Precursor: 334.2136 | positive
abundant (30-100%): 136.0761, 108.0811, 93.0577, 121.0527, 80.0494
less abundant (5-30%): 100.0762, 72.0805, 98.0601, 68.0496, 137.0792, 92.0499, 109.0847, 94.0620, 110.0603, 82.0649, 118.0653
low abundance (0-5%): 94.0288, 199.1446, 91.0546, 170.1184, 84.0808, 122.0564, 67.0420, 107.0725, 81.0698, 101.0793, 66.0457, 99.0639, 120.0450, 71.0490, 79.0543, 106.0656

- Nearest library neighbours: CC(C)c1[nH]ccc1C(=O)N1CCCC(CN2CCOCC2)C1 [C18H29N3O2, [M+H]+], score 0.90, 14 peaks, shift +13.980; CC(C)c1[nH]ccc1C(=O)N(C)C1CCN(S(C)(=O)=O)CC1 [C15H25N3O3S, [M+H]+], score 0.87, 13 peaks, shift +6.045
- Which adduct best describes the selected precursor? [M+H]+
- Formulas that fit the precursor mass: C17H32ClNO3 (-2.2 ppm), C18H27N3O3 (+3.2 ppm), C13H28ClN7O (+5.8 ppm), C11H24FN9O2 (+7.9 ppm); 18 CHNOPSFCl formulas within 10 ppm
- what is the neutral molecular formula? C18H27N3O3
- Parent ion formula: C18H28N3O3+
- What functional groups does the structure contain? amide, alcohol, piperidine, pyrrolidine
- Name: 1-[2-(propan-2-yl)-1H-pyrrole-3-carbonyl]-3-(pyrrolidine-1-carbonyl)piperidin-3-ol
- In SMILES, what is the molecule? CC(C)c1[nH]ccc1C(=O)N1CCCC(O)(C(=O)N2CCCC2)C1
- Instrument: Bruker timsTOF Pro 2
- Energy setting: 60 eV
- Collision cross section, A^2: 180.2
